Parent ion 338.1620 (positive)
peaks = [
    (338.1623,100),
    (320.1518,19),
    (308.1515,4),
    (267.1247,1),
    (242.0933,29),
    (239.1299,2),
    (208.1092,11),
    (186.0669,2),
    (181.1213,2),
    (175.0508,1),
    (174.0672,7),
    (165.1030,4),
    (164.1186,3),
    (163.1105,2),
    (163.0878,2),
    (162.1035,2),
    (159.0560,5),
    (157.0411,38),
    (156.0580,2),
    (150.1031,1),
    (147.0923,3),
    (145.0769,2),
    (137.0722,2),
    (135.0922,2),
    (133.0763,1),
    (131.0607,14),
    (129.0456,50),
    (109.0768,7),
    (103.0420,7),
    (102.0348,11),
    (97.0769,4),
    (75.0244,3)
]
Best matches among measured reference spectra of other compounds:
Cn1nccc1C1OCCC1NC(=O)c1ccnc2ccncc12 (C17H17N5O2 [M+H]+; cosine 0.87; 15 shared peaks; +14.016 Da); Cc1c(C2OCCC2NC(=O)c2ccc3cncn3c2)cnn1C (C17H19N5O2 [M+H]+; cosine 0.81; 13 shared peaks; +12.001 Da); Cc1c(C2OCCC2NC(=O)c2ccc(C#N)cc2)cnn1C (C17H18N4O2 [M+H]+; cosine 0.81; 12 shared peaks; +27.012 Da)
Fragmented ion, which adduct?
[M+H]+
Enter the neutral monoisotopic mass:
337.1539
From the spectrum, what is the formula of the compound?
C18H19N5O2
Elucidated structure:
Cc1nn(C)cc1C1OCCC1NC(=O)c1ccnc2ccncc12
Name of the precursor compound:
N-[(2R,3S)-2-(1,3-dimethyl-1H-pyrazol-4-yl)oxolan-3-yl]-1,6-naphthyridine-4-carboxamide
Which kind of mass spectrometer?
Bruker timsTOF Pro 2
Which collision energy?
20/40/60 eV combined
Collision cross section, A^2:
175.6
